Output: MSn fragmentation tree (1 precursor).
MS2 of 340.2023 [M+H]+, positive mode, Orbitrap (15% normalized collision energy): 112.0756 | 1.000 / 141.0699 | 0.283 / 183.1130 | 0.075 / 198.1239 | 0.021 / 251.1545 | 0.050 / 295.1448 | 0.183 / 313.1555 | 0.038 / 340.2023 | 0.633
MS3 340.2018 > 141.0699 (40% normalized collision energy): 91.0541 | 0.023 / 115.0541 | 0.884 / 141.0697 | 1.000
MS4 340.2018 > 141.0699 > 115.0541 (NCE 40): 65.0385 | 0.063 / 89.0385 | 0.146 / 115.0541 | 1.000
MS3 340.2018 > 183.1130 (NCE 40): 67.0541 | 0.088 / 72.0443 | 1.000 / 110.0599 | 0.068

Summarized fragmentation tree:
C20H26N3O2+ -(C9H17N3O2)-> C11H9+ -(C2H2)-> C9H7+
C20H26N3O2+ -(C11H11N)-> C9H15N2O2+
{"formula": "C20H25N3O2", "smiles": "CN(C)C(=O)N1CCC(C(=O)NCc2cccc3ccccc23)CC1"}
